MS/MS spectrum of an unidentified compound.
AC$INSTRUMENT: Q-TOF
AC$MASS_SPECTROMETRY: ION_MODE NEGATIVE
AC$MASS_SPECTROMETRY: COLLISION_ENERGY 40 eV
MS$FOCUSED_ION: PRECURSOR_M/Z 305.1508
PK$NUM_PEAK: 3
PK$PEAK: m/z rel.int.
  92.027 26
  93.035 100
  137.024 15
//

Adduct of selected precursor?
[M-H]-
neutral_monoisotopic_mass:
306.1580
Assign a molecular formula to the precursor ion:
C16H21N2O4-
Annotate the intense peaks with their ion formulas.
137.024 C7H5O3-; 93.035 C6H5O-; 92.027 C6H4O-
The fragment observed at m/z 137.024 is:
C7H5O3-
Seeing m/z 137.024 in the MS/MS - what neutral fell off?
C9H16N2O
Provide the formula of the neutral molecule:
C16H22N2O4
Rings/DBs:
7
Which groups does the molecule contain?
carboxylic acid, amide, tertiary amine, benzene ring, piperidine
Annotation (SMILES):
CN1CCCCC1C(=O)NCCOc1ccc(C(=O)O)cc1
